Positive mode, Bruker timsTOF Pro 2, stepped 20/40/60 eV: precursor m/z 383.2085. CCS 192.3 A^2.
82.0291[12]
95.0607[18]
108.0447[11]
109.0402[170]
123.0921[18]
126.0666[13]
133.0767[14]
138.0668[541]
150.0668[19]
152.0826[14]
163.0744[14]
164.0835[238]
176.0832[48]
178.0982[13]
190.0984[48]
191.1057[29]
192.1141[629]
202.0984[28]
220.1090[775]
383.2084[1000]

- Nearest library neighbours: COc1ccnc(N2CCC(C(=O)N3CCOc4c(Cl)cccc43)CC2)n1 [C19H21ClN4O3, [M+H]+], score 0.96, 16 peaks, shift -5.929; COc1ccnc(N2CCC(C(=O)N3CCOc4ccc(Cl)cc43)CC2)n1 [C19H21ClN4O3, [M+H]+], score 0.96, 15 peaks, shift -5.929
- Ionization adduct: [M+H]+
- Formula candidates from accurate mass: C21H26N4O3 (+1.9 ppm), C17H31FO8 (+2.4 ppm), C19H23FN8 (-4.6 ppm); 62 CHNOPSFCl formulas within 10 ppm
- Composition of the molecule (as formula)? C21H26N4O3
- Main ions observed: 220.1090 C11H14N3O2+; 192.1141 C10H14N3O+; 190.0984 C10H12N3O+; 176.0832 C9H10N3O+; 164.0835 C8H10N3O+; 138.0668 C6H8N3O+; 109.0402 C5H5N2O+
- How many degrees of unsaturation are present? 11
- Does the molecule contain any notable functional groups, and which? amide, methoxy, benzene ring, piperidine, pyrimidine
- Annotation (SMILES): O1c2ccccc2N(C(=O)C2CCN(c3nccc(OC)n3)CC2)CC1CC
